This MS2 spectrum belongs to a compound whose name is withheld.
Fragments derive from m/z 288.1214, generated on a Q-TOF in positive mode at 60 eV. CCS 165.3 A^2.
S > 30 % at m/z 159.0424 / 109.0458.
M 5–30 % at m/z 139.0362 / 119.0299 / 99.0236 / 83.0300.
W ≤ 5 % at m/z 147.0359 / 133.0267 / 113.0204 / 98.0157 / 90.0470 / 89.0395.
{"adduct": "[M+H]+", "formula": "C14H16F3NO2", "smiles": "C1(C(=O)O)CCCN(Cc2cccc(C(F)(F)F)c2)C1", "name": "1-{[3-(trifluoromethyl)phenyl]methyl}piperidine-3-carboxylic acid"}
